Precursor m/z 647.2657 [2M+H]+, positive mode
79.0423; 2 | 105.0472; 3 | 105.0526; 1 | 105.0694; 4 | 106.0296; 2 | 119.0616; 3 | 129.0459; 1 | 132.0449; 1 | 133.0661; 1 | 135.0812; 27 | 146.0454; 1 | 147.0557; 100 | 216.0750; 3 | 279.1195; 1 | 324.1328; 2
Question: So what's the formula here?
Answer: C18H17N3O3
Question: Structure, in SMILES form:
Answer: N(C(=O)c1cc(-c2cccnc2)on1)C(C)c1ccccc1OC
Question: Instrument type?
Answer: Bruker timsTOF Pro 2
Question: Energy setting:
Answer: 60 eV
Question: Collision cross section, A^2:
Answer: 274.2
